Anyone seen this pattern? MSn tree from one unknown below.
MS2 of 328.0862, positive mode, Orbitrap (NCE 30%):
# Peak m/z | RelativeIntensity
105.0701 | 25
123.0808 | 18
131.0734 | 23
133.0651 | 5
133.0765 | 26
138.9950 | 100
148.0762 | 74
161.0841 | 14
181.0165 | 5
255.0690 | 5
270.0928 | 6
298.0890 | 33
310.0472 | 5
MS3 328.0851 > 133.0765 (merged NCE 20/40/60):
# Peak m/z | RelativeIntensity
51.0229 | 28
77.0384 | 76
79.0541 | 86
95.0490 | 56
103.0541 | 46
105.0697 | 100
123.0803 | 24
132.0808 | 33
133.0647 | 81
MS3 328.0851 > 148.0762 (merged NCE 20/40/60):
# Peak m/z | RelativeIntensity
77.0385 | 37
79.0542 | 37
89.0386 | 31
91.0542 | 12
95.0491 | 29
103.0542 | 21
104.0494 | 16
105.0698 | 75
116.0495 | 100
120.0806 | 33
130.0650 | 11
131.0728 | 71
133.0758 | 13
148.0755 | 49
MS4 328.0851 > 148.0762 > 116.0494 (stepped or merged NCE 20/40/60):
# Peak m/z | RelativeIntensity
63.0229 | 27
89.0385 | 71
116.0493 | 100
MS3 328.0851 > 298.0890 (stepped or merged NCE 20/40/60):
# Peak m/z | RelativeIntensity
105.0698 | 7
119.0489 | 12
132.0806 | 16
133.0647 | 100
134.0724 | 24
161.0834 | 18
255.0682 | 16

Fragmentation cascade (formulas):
C17H15ClN3O2+ -(C9H6ClNO2)-> C8H9N2+
C17H15ClN3O2+ -(NO)-> C17H15ClN2O+
Adduct	[M+H]+
Formula	C17H14ClN3O2
Smiles	Cc1ccc(-c2nonc2NC(=O)c2cccc(Cl)c2)cc1C
